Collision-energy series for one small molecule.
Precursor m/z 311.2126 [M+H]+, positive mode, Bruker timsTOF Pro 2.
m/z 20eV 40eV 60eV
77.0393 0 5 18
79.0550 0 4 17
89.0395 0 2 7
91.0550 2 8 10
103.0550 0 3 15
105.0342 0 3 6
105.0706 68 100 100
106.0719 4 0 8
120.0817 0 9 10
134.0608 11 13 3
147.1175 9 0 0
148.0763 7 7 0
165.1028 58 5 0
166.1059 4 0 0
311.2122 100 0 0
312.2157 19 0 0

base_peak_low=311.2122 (C20H27N2O+); base_peak_high=105.0706 (C8H9+)
Fragmentation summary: 165.1028 C9H13N2O+, 134.0608 C8H8NO+, 105.0706 C8H9+, 103.0550 C8H7+, 79.0550 C6H7+, 77.0393 C6H5+
Give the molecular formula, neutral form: C20H26N2O
Name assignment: 4-(aminomethyl)-N-methyl-N-[1-(4-methylphenyl)butan-2-yl]benzamide
Assigned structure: CCC(Cc1ccc(C)cc1)N(C)C(=O)c1ccc(CN)cc1
